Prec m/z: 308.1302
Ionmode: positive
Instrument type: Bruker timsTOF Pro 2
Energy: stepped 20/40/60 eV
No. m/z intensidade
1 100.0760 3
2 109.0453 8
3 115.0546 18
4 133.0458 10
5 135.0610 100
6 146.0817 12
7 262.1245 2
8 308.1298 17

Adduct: [M+H]+
Neutral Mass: 307.1220
Fragments: 146.0817 C6H12NO3+, 135.0610 C9H8F+, 115.0546 C9H7+
Formula: C16H18FNO4
Rdbe: 8
Smiles: CC1CN(C(=O)C2CCc3cc(F)ccc32)CC(C(=O)O)O1
